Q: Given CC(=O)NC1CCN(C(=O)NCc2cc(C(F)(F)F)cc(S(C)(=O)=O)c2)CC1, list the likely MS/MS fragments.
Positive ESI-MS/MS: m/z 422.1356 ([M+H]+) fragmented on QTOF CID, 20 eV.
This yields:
high (> 30 %): 169.098 422.136 [C17H23F3N3O4S+]
mid (5–30 %): 127.088 [C6H11N2O+] 380.125 [C15H21F3N3O3S+]
low (≤ 5 %): 143.119 [C7H15N2O+]
Ion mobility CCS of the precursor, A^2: 218.6
